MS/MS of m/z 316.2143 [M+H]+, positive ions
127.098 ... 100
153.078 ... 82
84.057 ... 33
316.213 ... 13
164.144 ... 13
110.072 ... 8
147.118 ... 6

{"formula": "C17H25N5O", "fragments": "153.078 C6H9N4O+, 127.098 C5H11N4+, 84.057 C3H6N3+", "groups": "urea; benzene ring", "smiles": "Cc1cccc(C(C)(C)CNC(=O)NC(C)c2nncn2C)c1", "instrument": "Bruker timsTOF Pro 2", "collision_energy": "20 eV", "ccs": "172.9"}
